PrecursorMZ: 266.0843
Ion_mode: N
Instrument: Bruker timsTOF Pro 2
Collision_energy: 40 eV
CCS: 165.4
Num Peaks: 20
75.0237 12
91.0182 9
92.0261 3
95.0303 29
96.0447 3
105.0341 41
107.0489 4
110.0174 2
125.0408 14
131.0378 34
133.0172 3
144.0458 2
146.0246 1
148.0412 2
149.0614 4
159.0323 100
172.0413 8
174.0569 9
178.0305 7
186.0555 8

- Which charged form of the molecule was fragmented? [M-H]-
- What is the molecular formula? C13H14FNO4
- Inferred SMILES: COc1cccc(C(=O)NC2(C(=O)O)CCC2)c1F
